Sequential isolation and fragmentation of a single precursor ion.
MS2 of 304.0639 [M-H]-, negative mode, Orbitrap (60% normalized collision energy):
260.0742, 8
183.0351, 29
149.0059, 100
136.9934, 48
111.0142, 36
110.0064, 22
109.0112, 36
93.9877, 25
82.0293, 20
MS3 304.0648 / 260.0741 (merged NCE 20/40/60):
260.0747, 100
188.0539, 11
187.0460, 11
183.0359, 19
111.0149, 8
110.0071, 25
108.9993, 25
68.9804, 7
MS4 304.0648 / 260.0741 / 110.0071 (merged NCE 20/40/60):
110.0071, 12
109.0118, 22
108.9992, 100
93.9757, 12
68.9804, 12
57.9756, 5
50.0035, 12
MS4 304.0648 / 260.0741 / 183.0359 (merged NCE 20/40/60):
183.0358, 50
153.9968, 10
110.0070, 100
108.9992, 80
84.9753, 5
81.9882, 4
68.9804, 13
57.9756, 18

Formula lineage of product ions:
C15H14NO4S-, minus CO2 gives C14H14NO2S-, minus C9H10O2 gives C5H4NS-
C15H14NO4S-, minus CO2 gives C14H14NO2S-, minus C6H5 gives C8H9NO2S-
FORMULA	C15H15NO4S
SMILES	CCOC(=O)c1c(C)[nH]c(=O)c(Sc2ccccc2)c1O
